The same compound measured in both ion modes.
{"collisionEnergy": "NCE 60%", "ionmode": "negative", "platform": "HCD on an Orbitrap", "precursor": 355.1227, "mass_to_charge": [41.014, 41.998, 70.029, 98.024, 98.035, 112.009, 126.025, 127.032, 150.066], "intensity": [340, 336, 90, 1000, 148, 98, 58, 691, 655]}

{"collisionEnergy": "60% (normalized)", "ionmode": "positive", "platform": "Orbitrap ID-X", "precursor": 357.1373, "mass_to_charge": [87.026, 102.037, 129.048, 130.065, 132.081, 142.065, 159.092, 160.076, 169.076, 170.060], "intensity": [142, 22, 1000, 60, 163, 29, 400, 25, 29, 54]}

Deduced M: 356.1300 from 355.1227 as [M-H]-, 356.1300 from 357.1373 as [M+H]+.
Formula: C18H20N4O2S
Fragments: from the [M-H]- precursor, 127.032 C5H7N2S-, 112.009 C4H4N2S-, 98.024 C4H4NO2-, 70.029 C3H4NO-, 41.998 CNO-
Smiles: CC(=O)NC(Cc1c[nH]c2ccccc12)C(=O)Nc1nc(C)c(C)s1
